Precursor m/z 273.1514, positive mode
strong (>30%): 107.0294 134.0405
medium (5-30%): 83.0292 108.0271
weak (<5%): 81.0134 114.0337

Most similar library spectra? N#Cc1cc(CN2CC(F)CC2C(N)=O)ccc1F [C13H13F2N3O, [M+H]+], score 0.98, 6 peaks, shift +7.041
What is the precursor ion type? [M+H]+
Elemental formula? C15H17FN4
Exercise: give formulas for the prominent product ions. 134.0405 C8H5FN+, 107.0294 C7H4F+
Proposed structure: Cc1cnn(CC(C)NCc2cc(C#N)ccc2F)c1
Which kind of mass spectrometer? Bruker timsTOF Pro 2
CE: 60 eV
Collision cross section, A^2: 165.8
